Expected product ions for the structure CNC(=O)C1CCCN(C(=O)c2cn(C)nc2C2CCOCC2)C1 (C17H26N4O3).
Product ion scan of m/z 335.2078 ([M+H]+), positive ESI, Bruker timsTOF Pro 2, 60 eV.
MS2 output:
strong (>30%): 149.0714 147.0921 132.0686 123.0557 121.0763 106.0653 95.0604 94.0651 80.0491 79.0541 77.0383
medium (5-30%): 131.0609
CCS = 182.1
